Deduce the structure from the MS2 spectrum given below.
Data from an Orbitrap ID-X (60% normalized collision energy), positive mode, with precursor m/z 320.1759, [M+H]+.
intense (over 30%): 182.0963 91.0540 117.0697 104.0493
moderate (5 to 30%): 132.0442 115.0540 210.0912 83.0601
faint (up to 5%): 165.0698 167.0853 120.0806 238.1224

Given [M+H]+, one obtains M = 320.1759 - 1.0073 = 319.1686 Da.
How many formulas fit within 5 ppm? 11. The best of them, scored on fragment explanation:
C20H21N3O +0.5 ppm, 100%
C17H22FN3O2 -3.1 ppm, 93%
C18H26NO2P -4.7 ppm, 90%
Best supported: C20H21N3O, mass error +0.5 ppm, RDBE 12.
The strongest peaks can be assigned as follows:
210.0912 C14H12NO+, loss of C6H10N2
182.0963 C13H12N+, loss of C7H10N2O
165.0698 C13H9+, loss of C7H13N3O
132.0442 C8H6NO+, loss of C12H16N2
104.0493 C7H6N+, loss of C13H16N2O
83.0601 C4H7N2+, loss of C16H15NO
Candidate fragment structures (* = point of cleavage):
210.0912 *C(C(N)=O)(c1ccccc1)c1ccccc1
165.0698 *C(*)(c1ccccc1)c1ccccc1
83.0601 *n1ccnc1C
Chemotaxonomic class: Diphenylmethanes
Matched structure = Imidafenacin, C20H21N3O, Cc1nccn1CCC(C(N)=O)(c1ccccc1)c1ccccc1
